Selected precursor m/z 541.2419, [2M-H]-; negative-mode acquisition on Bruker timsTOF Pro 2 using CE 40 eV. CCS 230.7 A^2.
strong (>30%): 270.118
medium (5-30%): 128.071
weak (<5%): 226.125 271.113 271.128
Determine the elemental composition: C13H21NO3S
Which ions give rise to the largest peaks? 270.118 C13H20NO3S-; 128.071 C6H10NO2-
Propose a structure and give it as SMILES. CC1(C(=O)O)CCN(C(=O)CC2CCSCC2)C1
Compound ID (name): 3-methyl-1-[2-(thian-4-yl)acetyl]pyrrolidine-3-carboxylic acid
